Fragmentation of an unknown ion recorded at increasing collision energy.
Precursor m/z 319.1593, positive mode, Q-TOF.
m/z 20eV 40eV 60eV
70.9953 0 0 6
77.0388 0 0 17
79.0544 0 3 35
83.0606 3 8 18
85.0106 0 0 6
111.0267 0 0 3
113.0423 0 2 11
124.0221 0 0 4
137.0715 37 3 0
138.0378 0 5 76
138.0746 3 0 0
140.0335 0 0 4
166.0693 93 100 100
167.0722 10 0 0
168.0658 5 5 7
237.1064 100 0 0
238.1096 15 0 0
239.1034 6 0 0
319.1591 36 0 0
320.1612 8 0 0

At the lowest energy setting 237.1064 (C12H17N2OS+) is the base peak; at the highest, 166.0693 (C9H12NS+) is.
1. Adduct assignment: [M+H]+
2. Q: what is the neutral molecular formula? C16H22N4OS
3. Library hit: 3-(4-methyl-1H-pyrazol-1-yl)-N-[1-(4,5,6,7-tetrahydro-1,3-benzothiazol-2-yl)ethyl]propanamide
4. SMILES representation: Cc1cnn(CCC(=O)NC(C)c2nc3c(s2)CCCC3)c1
